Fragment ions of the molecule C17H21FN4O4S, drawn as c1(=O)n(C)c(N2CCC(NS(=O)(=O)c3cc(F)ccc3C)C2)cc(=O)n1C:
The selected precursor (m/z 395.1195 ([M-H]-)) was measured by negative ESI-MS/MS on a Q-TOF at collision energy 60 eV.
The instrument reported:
{79.981: 32 / 109.046: 89 / 120.011: 12 / 124.057: 88 / 125.039: 17 / 173.007: 28 / 188.019: 100 / 228.050: 12}
